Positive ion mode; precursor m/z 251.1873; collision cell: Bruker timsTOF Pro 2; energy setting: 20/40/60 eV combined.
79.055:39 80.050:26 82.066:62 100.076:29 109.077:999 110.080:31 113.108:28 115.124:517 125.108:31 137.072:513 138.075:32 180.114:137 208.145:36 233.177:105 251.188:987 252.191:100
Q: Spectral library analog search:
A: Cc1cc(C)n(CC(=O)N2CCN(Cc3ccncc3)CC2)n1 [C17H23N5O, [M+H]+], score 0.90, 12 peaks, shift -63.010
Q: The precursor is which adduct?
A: [M+H]+
Q: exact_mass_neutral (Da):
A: 250.1794
Q: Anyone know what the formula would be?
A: C13H22N4O
Q: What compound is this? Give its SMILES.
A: CCN1CCN(C(=O)Cn2nc(C)cc2C)CC1
